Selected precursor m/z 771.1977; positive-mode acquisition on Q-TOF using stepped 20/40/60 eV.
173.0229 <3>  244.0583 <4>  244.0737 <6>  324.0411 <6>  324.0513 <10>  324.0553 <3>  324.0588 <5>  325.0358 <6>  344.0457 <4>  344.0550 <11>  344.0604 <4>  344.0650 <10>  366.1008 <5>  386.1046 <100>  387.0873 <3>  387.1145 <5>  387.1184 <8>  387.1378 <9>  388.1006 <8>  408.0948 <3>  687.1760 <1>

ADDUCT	[2M+H]+
FORMULA	C18H18F3NO3S
SMILES	FC(F)(F)c1cccc(C(=O)N(c2ccc(S(C)(=O)=O)cc2)C(C)C)c1
